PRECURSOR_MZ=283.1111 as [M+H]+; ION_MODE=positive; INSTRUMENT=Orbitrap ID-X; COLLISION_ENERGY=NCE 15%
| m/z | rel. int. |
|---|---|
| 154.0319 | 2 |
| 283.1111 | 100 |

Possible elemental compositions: C13H18N2O3S (0.0 ppm), C11H20F2N2S2 (+0.8 ppm), C11H12F2N6O (-0.9 ppm), C8H19ClN6OS (+3.1 ppm); 15 CHNOPSFCl formulas within 5 ppm
Elemental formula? C13H18N2O3S
How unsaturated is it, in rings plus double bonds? 6
Key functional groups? carboxylic acid; amide; pyrrolidine; thiazole
Deduced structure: CCc1nc(C)c(C(=O)N2CCC(C)(C(=O)O)C2)s1
